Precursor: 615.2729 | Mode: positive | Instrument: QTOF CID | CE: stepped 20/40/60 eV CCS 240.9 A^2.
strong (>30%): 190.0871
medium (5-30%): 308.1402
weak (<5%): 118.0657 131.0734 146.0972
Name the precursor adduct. [2M+H]+. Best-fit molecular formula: C18H17N3O2. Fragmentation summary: 308.1402 C18H18N3O2+; 190.0871 C11H12NO2+; 146.0972 C10H12N+; 118.0657 C8H8N+. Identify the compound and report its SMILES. CC(Nc1cccc(C#N)c1)c1cccc(N2CCOC2=O)c1.
